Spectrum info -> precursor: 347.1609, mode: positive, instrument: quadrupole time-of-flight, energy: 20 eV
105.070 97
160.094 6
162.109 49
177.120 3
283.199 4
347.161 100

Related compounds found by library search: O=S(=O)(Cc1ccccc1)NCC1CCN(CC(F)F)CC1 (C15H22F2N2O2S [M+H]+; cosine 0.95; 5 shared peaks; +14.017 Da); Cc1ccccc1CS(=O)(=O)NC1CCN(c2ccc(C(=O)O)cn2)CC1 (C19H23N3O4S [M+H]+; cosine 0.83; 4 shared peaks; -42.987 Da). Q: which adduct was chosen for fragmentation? [M+H]+. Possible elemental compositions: C24H20F2 (+0.9 ppm), C16H24F2N2O2S (+2.8 ppm), C12H27ClN2O7 (+8.5 ppm); 67 CHNOPSFCl formulas within 10 ppm. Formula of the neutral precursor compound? C16H24F2N2O2S. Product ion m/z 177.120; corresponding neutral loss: C8H10O2S. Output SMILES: Cc1cccc(CS(=O)(=O)NCC2CCN(CC(F)F)CC2)c1.
